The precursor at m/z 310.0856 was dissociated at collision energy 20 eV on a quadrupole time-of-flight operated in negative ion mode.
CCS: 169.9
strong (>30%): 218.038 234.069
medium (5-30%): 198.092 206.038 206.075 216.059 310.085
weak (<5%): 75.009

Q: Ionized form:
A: [M-H]-
Q: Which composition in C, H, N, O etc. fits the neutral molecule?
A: C15H18ClNO4
Q: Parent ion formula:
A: C15H17ClNO4-
Q: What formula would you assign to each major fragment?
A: 234.069 C13H13ClNO-; 218.038 C12H9ClNO-; 216.059 C13H11ClN-; 206.075 C12H13ClN-; 206.038 C11H9ClNO-
Q: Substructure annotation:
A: carboxylic acid, amide, methoxy, benzene ring, pyrrolidine, aryl chloride
Q: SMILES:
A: COCC1(C(=O)O)CCCN1C(=O)c1cccc(Cl)c1C
